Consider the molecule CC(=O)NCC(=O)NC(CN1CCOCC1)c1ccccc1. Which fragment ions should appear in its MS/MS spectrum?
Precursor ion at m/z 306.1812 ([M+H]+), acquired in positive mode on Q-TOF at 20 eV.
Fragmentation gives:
306.182 100 C16H24N3O3+; 219.114 49 C12H15N2O2+; 190.124 36 C12H16NO+; 120.082 8 C8H10N+; 99.055 4 C4H7N2O+
